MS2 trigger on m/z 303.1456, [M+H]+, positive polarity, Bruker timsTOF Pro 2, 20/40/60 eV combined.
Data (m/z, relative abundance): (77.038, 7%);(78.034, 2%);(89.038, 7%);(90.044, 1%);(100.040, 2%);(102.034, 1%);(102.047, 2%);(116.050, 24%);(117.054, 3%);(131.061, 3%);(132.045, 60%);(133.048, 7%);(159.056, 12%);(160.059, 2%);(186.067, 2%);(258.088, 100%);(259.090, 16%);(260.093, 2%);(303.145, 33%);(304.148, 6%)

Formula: C15H18N4O3
Smiles: CC1OC(=O)NC1c1nc(-c2ccc(CN(C)C)cc2)no1
